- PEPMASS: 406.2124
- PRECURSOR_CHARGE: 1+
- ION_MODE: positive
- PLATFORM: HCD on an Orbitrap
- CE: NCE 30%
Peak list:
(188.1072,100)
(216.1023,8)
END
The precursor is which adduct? [M+H]+
Neutral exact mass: 405.2052
Neutral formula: C24H27N3O3
Total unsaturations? 13
Compound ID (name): EiM08-27874
SMILES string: C(Cc1c[nH]c2ccc(OC)cc12)NC(=O)C(C(C)C)N1Cc2ccccc2C1=O
